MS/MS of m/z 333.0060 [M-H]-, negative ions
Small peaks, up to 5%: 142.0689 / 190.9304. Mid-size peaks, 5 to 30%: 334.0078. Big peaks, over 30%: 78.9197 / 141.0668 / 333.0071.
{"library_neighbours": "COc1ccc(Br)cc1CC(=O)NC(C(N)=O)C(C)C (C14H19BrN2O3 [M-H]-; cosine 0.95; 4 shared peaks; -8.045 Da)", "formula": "C12H13BrF2N2O2", "diagnostic_ions": "78.9197 = bromide", "name": "3-[(2-bromo-4,5-difluorophenyl)formamido]-2,2-dimethylpropanamide", "smiles": "c1(F)cc(C(=O)NCC(C)(C)C(N)=O)c(Br)cc1F", "instrument": "Bruker timsTOF Pro 2", "collision_energy": "20/40/60 eV combined", "ccs": "161.6"}
